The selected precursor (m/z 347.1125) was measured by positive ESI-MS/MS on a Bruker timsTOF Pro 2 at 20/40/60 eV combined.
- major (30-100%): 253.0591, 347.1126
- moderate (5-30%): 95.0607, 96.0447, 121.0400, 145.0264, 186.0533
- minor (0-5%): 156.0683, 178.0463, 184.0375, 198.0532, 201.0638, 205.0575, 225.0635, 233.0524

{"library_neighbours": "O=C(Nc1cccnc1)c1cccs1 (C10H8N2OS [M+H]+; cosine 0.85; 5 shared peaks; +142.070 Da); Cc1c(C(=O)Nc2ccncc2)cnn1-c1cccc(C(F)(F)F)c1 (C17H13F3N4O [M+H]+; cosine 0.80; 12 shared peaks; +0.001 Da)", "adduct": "[M+H]+", "candidate_formulas": "C17H13F3N4O (+3.1 ppm), C16H23FO3S2 (-5.9 ppm), C13H20Cl2N6O (-6.8 ppm), C16H21ClF2N2S (-8.6 ppm); 91 CHNOPSFCl formulas within 10 ppm", "formula": "C17H13F3N4O", "name": "5-methyl-N-(pyridin-3-yl)-1-[3-(trifluoromethyl)phenyl]-1H-pyrazole-4-carboxamide", "smiles": "Cc1c(C(=O)Nc2cccnc2)cnn1-c1cccc(C(F)(F)F)c1"}
